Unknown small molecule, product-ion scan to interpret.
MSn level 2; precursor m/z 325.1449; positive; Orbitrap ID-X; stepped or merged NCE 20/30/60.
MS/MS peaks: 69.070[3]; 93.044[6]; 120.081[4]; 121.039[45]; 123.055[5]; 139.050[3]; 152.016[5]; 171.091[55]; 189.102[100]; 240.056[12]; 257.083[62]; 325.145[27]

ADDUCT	[M+H]+
FORMULA	C18H17FN4O
SMILES	Fc1cccc(-c2noc(-c3cccnc3NC3CCCC3)n2)c1
